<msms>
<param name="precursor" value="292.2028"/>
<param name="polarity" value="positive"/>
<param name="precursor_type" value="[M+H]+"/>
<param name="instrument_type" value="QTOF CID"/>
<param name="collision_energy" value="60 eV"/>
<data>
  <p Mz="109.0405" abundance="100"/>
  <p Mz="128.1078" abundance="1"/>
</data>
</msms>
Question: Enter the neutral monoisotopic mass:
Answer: 291.1947
Question: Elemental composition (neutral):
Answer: C16H25N3O2
Question: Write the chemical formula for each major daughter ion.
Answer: 109.0405 C5H5N2O+
Question: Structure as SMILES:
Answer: C12CCC(CC(O)C1)N2C(=O)c1cc(C)n(C(C)CC)n1
Question: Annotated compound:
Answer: 8-[1-(butan-2-yl)-5-methyl-1H-pyrazole-3-carbonyl]-8-azabicyclo[3.2.1]octan-3-ol
